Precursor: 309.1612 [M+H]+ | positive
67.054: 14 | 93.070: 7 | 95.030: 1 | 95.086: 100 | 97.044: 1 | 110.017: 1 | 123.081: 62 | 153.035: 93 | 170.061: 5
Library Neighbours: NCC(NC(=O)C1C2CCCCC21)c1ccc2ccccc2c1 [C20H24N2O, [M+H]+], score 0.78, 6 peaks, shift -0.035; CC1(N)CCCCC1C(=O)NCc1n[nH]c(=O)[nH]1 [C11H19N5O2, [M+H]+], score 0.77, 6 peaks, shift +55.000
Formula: C16H21FN2O3
Precursor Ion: C16H22FN2O3+
Smiles: COc1ccc(C(=O)NC2CCCCCC2C(N)=O)c(F)c1
Instrument: Bruker timsTOF Pro 2
Collision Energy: 40 eV
Ccs: 167.9
